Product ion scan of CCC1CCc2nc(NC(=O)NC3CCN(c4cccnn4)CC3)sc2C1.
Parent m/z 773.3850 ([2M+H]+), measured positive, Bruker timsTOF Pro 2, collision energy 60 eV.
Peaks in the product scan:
209.0747 (Intensität 34)
209.0698 (Intensität 9)
206.1050 (Intensität 7)
205.1097 (Intensität 15)
183.0938 (Intensität 27)
179.1292 (Intensität 100)
